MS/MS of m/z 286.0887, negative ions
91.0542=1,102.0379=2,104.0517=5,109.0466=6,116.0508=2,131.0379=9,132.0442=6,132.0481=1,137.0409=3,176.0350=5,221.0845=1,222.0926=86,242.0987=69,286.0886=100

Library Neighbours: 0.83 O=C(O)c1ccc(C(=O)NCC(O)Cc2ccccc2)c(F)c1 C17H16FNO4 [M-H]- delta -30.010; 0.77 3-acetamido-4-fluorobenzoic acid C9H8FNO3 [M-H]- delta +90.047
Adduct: [M-H]-
Candidate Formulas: C16H14FNO3 (+0.7 ppm), C9H20ClFN3O2P (-2.1 ppm), C11H17F4NOS (-2.5 ppm), C11H15ClFN5O (+3.7 ppm), C11H18ClN5S (-4.1 ppm); 34 CHNOPSFCl formulas within 10 ppm
Formula: C16H14FNO3
Smiles: c1cc(CNC(=O)c2cc(C)ccc2F)cc(C(=O)O)c1
Instrument: Bruker timsTOF Pro 2
Collision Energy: 20 eV
Ccs: 175.1
